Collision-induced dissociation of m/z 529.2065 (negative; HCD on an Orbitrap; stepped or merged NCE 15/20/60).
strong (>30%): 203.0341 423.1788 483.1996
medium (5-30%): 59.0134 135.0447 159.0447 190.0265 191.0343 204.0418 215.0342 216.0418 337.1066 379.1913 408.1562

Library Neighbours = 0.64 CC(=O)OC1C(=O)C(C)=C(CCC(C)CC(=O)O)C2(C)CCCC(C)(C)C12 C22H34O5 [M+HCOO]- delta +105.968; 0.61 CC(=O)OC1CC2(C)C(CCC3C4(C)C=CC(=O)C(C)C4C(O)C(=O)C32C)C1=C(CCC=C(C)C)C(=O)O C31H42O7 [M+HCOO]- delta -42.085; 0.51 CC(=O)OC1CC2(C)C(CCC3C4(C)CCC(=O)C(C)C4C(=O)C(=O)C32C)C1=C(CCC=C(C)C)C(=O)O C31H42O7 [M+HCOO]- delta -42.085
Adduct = [M+HCOO]-
Formula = C27H32O8
Precursor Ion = C28H33O10-
Diagnostic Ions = 59.0134 = acetate or sugar cross-ring ion
Class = Prenol lipids / Terpene lactones
Np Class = Terpenoids; Triterpenoids
Name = Chrodrimanin B
Smiles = CC(=O)OC1c2c3c(cc(O)c2C(=O)OC1C)OC1(C)C(O)CC2C(C)(C)C(=O)C=CC2(C)C1C3
